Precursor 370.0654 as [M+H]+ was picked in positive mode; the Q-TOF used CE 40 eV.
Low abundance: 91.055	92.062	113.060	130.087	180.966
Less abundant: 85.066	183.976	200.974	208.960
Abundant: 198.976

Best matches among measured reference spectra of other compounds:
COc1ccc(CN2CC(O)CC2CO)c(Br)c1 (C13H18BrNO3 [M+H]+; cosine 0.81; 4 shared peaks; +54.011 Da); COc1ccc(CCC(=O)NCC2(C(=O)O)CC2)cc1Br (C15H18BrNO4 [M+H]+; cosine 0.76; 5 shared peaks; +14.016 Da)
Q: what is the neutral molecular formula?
C16H20BrNO4
Please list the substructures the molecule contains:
ester, amide, methoxy, benzene ring, aryl bromide
Tentative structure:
COC(=O)CC(NC(=O)C1CCOCC1)c1ccc(Br)cc1
